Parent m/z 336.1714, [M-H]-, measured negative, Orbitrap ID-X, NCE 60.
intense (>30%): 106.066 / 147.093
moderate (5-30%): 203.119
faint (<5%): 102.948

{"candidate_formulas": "C17H27ClF3N (+0.8 ppm), C20H23N3O2 (-1.0 ppm), C15H26F3N3S (-3.8 ppm), C14H29Cl2N5 (-3.9 ppm); 15 CHNOPSFCl formulas within 5 ppm", "formula": "C20H23N3O2", "smiles": "CCC(=O)N1CCCc2ccc(NC(=O)Nc3cccc(C)c3)cc21"}
